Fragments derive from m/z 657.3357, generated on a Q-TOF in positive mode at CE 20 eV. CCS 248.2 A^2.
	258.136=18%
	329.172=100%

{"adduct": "[2M+H]+", "formula": "C16H20N6O2", "smiles": "CCNC(=O)N1CCN(C(=O)c2ccc(-n3ccnn3)cc2)CC1"}
